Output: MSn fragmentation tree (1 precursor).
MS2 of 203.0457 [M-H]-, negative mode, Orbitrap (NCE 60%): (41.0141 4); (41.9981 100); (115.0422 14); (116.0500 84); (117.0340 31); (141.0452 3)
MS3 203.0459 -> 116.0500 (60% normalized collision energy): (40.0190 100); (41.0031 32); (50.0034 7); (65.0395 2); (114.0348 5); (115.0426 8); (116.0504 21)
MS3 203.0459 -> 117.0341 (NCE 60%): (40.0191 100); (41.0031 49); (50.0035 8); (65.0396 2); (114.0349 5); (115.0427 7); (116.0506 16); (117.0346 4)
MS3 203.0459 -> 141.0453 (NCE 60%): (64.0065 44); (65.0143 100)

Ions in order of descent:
C10H7N2O3- -(C2HNO3)-> C8H6N-
C10H7N2O3- -(C2H2N2O2)-> C8H5O-
C10H7N2O3- -(CH2O3)-> C9H5N2-
FORMULA: C10H8N2O3
SMILES: N1N=C(C(=O)O)C(c2ccccc2)C1=O
